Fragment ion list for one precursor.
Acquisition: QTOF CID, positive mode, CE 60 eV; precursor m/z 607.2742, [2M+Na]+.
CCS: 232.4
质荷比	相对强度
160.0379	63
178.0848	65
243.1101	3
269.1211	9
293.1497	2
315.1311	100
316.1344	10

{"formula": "C15H20N2O4", "groups": "carboxylic acid; amide; pyridine", "smiles": "Cc1cccc(C(=O)N(CCC(=O)O)CC2CCCO2)n1"}
